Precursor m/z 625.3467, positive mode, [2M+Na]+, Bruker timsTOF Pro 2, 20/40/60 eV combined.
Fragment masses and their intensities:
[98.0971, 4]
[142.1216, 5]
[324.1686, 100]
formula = C17H23N3O2
fragments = 324.1686 C17H23N3NaO2+; 142.1216 C8H16NO+; 98.0971 C6H12N+
groups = alcohol, tertiary amine, benzene ring, piperidine
smiles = N1(Cc2nnc(Cc3ccccc3)o2)CCCCC1CCO
